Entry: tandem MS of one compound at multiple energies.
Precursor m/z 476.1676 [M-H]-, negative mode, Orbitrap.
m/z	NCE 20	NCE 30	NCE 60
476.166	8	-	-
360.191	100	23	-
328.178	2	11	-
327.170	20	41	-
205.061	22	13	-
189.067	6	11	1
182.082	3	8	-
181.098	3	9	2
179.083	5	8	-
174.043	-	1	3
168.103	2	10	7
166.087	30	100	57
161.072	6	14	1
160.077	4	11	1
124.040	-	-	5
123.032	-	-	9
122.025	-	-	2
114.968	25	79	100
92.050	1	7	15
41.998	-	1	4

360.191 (C19H26N3O4-) dominates at low energy and 114.968 (C4H3S2-) at high energy.
Question: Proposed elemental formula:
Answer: C23H31N3O4S2
Question: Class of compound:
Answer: Carboxylic acids and derivatives / Amino acids, peptides, and analogues
Question: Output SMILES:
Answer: CNC(=O)C(Cc1ccccc1)NC(=O)C(CC(C)C)C(CSc1cccs1)C(=O)NO
Question: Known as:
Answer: batimastat
